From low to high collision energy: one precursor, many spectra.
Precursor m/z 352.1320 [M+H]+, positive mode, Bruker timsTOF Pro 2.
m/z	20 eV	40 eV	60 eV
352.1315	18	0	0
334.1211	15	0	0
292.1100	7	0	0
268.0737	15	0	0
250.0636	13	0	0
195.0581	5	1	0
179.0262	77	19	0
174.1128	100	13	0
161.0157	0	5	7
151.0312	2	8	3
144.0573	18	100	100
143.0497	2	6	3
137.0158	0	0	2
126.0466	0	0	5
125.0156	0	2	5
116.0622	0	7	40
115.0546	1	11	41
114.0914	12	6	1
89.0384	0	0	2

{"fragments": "334.1211 C18H21ClNO3+; 268.0737 C13H15ClNO3+; 250.0636 C13H13ClNO2+; 179.0262 C10H8ClO+; 174.1128 C8H16NO3+; 116.0622 C9H8+; 115.0546 C9H7+; 114.0914 C6H12NO+", "formula": "C18H22ClNO4", "smiles": "C1COCCC1N(CCC(=O)O)C(=O)C1CC1c1cccc(Cl)c1"}
